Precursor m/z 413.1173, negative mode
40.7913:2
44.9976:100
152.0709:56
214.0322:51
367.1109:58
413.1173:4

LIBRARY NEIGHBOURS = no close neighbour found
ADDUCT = [M+HCOO]-
FORMULA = C20H20N2O3S
FRAGMENTS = 367.1109 C20H19N2O3S-; 214.0322 C12H8NOS-; 152.0709 C8H10NO2-
NEUTRAL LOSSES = CH2O2 (formic acid from the adduct) to 367.1109
RDBE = 12
SMILES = c1c(NC(=O)NCc2ccccc2-c2ccsc2)cc(OC)cc1OC
INSTRUMENT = Orbitrap ID-X
COLLISION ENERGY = NCE 15%
